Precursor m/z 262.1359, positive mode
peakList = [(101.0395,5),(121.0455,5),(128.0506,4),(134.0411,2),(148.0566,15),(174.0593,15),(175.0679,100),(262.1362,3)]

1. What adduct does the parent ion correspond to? [M+H]+
2. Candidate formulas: C11H17F2N3O2 (-1.0 ppm), C14H16FN3O (+3.4 ppm), C13H21ClFNO (-3.6 ppm), C17H15N3 (+7.8 ppm), C7H13F2N9 (+9.3 ppm); 12 CHNOPSFCl formulas within 10 ppm
3. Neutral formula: C14H16FN3O
4. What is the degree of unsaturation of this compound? 8
5. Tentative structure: CCCC(=O)NC(c1ccc(F)cc1)c1ncc[nH]1
6. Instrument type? Bruker timsTOF Pro 2
7. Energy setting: 20/40/60 eV combined
8. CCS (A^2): 162.2
